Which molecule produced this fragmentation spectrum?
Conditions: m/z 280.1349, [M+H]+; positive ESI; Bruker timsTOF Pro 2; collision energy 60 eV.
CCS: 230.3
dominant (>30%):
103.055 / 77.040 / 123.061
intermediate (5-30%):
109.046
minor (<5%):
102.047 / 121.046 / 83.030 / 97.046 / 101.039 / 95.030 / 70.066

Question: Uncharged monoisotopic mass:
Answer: 279.1271
Question: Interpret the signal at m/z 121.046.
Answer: C8H6F+
Question: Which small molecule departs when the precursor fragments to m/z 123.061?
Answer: C7H11NO3
Question: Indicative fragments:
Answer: 109.046 = fluorobenzyl
Question: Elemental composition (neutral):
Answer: C15H18FNO3
Question: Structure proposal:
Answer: CC(CC(=O)N(CC(=O)O)C1CC1)c1ccccc1F
